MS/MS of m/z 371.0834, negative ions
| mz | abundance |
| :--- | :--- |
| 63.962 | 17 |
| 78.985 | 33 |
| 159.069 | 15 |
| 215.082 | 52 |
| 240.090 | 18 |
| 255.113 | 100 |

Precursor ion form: [M+Cl]-
Uncharged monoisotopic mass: 336.1144
Molecular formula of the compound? C16H20N2O4S
Substructure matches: amide, lactam, sulfone, benzene ring, pyrrolidine
Resolved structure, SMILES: CC1(C)C(=O)Nc2ccc(C(=O)N3CCC(S(C)(=O)=O)C3)cc21
MS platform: Orbitrap ID-X
Energy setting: NCE 60%
